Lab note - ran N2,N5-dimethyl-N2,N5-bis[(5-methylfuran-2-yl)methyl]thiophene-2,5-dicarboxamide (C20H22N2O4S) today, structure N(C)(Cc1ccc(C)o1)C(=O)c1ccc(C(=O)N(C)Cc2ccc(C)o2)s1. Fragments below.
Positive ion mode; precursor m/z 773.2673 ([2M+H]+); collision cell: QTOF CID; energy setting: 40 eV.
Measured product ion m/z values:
[95.049, 100] / [168.012, 16] / [199.054, 18] / [211.054, 36] / [262.054, 71] / [264.049, 4] / [293.096, 75] / [295.096, 7] / [305.096, 13]
